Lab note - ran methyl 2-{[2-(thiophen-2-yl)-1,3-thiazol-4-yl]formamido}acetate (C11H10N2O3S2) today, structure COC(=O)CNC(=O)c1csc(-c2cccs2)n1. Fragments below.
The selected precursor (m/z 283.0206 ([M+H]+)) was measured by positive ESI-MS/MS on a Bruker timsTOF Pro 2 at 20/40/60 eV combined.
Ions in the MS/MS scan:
strong (>30%): 223.000 193.974 122.007
medium (5-30%): 283.021 237.016 165.979
weak (<5%): 250.995 211.984 138.968
Ion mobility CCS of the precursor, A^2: 161.6
